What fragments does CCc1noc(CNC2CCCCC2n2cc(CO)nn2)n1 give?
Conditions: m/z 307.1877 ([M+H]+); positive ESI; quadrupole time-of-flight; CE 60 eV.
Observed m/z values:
163.1234/0.090
134.0970/0.111
110.0971/0.517
106.0659/0.103
91.0550/0.088
81.0707/0.911
79.0549/1.000
77.0394/0.369
